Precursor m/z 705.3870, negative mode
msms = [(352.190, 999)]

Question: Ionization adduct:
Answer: [2M-H]-
Question: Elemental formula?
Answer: C18H23N7O
Question: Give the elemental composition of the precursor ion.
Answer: C36H45N14O2-
Question: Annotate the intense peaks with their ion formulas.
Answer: 352.190 C18H22N7O-
Question: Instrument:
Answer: Bruker timsTOF Pro 2
Question: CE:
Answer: 20 eV
Question: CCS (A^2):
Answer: 269.1
